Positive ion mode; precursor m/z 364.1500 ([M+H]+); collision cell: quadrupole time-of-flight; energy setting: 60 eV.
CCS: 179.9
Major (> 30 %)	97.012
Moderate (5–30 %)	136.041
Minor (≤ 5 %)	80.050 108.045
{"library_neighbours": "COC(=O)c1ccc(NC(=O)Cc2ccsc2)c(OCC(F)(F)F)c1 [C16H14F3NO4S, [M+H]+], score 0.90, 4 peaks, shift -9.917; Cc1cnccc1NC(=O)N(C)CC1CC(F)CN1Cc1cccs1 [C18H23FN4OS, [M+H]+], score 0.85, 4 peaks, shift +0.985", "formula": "C18H22FN3O2S", "groups": "amide, tertiary amine, pyridine, pyrrolidine, thiophene", "smiles": "Cc1ccc(C(=O)N(C)CC2CC(F)CN2Cc2cccs2)c(=O)[nH]1"}
